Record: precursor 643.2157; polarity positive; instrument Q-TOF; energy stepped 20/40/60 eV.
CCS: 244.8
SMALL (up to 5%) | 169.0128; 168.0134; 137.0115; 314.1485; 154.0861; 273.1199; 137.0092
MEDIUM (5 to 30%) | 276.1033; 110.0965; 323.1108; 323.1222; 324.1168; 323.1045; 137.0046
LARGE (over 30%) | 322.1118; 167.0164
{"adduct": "[2M+H]+", "formula": "C16H19NO4S", "precursor_ion": "C32H39N2O8S2+", "fragments": "322.1118 C16H20NO4S+, 167.0164 C8H7O2S+, 137.0046 C7H5OS+, 110.0965 C7H12N+", "smiles": "O=C(O)C1C2CCCC2CN1C(=O)c1cc2c(s1)CCOC2"}
